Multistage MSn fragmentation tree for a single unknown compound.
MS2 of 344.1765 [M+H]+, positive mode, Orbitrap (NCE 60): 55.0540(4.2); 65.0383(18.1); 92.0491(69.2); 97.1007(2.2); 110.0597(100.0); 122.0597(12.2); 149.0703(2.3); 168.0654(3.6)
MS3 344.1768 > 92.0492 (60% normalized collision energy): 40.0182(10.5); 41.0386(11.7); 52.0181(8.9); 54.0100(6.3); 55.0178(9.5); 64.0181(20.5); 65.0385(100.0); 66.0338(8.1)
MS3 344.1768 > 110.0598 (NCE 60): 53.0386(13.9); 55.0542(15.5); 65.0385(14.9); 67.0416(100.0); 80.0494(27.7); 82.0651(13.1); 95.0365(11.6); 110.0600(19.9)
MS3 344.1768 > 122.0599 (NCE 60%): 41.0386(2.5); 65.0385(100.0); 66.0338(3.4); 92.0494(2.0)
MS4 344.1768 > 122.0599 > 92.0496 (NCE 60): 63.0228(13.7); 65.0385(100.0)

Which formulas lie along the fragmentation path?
C19H23FN3O2+ -(C13H17FN2O2)-> C6H6N+
C19H23FN3O2+ -(C13H15FN2O)-> C6H8NO+
C19H23FN3O2+ -(C12H15FN2O)-> C7H8NO+ -(CH2O)-> C6H6N+
formula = C19H22FN3O2
smiles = COc1cc(C)cnc1C(=O)N1CCN(c2cccc(F)c2)CC1C
